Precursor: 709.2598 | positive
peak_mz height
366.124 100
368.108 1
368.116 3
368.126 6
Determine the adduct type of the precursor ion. [2M+Na]+
Formula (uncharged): C18H21N3O2S
Instrument: Bruker timsTOF Pro 2
CE: 20 eV
CCS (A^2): 256.3
